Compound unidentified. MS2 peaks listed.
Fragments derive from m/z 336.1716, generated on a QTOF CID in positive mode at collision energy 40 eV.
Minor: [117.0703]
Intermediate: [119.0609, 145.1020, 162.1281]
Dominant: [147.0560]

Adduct [M+H]+ -> M = 336.1716 - 1.0073 = 335.1643 Da
The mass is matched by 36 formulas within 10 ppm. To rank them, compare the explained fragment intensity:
C17H22FN3O3 -0.6 ppm, 100%
C20H21N3O2 +2.8 ppm, 100%
C17H25N3O2S -7.2 ppm, 100%
Candidate C20H21N3O2 preferred (+2.8 ppm, RDBE 12); candidates such as C17H22FN3O3 achieve the same coverage only with more heteroatom kinds.
Formulas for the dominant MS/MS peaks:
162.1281 C11H16N+, loss of C9H6N2O2
147.0560 C8H7N2O+, loss of C12H15NO
145.1020 C11H13+, loss of C9H9N3O2
119.0609 C7H7N2+, loss of C13H15NO2
117.0703 C9H9+, loss of C11H13N3O2
Assigned: 1-[2-(3-ethyl-1,2,3,4-tetrahydroisoquinolin-2-yl)-2-oxoethyl]-2,3-dihydro-1H-1,3-benzodiazol-2-one / C20H21N3O2 / c12ccccc1n(CC(=O)N1Cc3ccccc3CC1CC)c(=O)[nH]2
Closely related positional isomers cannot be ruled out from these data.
